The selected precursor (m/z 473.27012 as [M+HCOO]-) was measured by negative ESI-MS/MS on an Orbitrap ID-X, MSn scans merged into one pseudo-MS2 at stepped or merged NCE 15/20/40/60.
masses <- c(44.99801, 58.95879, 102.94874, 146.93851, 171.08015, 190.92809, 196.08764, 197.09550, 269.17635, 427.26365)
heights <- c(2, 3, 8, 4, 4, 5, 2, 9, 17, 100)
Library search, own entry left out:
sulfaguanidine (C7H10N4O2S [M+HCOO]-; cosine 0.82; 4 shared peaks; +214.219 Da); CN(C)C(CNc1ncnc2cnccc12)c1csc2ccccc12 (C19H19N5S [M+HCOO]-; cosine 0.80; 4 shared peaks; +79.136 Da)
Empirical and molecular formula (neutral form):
C23H36N6S
Structure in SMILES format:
CCN(CC)CCNC(=S)Nc1ccc2nc(N3CCN(CC)CC3)cc(C)c2c1
What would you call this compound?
D-I03
